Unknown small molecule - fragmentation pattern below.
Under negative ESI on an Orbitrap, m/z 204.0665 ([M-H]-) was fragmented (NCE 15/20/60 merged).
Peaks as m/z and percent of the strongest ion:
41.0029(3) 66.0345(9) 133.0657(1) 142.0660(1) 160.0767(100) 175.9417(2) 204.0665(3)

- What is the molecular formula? C11H11NO3
- Structure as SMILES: O=C(O)CC1CC(c2ccccc2)=NO1
